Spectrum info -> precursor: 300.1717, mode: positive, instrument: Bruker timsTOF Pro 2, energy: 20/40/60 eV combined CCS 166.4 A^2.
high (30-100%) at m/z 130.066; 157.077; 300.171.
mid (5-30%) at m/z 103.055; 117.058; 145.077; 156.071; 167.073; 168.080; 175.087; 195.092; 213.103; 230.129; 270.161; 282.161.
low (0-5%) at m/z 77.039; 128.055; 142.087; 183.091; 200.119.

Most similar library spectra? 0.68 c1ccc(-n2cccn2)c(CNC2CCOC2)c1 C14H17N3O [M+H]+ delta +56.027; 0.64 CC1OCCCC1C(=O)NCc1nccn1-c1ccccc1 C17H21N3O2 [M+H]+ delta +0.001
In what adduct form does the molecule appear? [M+H]+
What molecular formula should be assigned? C17H21N3O2
What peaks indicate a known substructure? 77.039 = phenyl
Degree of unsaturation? 9
Record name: (2S,3S)-N-(oxolan-3-yl)-2-(1-phenyl-1H-pyrazol-5-yl)oxolan-3-amine
Annotation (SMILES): c1ccc(-n2nccc2C2OCCC2NC2CCOC2)cc1
